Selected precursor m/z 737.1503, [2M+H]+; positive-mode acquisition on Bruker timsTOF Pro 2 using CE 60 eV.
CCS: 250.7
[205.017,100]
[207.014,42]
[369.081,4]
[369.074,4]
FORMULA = C15H17ClN4O3S
PRECURSOR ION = C30H35Cl2N8O6S2+
